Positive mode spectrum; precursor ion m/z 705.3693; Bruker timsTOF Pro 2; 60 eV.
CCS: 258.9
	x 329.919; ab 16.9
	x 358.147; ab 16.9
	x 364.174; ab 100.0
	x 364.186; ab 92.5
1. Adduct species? [2M+Na]+
2. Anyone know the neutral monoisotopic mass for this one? 341.1915
3. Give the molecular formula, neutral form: C17H25F2N3O2
